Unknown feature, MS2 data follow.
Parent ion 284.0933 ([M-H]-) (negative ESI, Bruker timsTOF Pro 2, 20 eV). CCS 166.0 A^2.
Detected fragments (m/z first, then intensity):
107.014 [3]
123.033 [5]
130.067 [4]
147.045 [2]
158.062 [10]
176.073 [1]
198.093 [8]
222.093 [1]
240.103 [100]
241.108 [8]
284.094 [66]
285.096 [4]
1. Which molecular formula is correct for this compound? C16H15NO4
2. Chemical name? 2-[2-(furan-3-yl)acetyl]-1,2,3,4-tetrahydroisoquinoline-8-carboxylic acid
3. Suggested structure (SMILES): O=C(O)c1cccc2c1CN(C(=O)Cc1ccoc1)CC2
